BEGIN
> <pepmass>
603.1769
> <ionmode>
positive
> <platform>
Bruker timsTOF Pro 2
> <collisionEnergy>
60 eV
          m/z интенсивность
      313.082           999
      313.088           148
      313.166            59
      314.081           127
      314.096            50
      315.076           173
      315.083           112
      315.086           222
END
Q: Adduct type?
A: [2M+Na]+
Q: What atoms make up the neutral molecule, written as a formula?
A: C14H15ClN4O
